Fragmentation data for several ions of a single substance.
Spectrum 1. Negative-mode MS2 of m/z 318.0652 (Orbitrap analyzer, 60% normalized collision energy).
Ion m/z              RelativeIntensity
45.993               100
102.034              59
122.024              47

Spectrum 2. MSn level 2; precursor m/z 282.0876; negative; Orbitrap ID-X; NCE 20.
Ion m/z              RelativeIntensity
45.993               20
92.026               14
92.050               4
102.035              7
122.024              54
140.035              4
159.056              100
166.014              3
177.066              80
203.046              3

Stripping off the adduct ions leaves 283.0958 from 318.0652 as [M+Cl]-; 283.0949 from 282.0876 as [M-H]-.
1. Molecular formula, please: C15H13N3O3
2. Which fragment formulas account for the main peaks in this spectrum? from the [M-H]- precursor, 177.066 C9H9N2O2-; 159.056 C9H7N2O-; 122.024 C6H4NO2-; 102.035 C7H4N-; 45.993 NO2-
3. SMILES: CN1C(=O)c2ccccc2NC1c1ccc([N+](=O)[O-])cc1
